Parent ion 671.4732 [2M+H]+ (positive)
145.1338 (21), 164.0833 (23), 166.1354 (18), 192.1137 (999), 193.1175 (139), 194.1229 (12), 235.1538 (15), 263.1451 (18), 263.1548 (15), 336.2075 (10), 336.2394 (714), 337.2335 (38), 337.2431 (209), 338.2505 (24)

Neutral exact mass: 335.2321
Identify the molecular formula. C17H29N5O2
Assigned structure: CCC(C)NC(=O)C(C)NC(=O)Nc1ccc(N(CC)CC)nc1
Which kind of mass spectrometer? Bruker timsTOF Pro 2
Which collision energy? stepped 20/40/60 eV
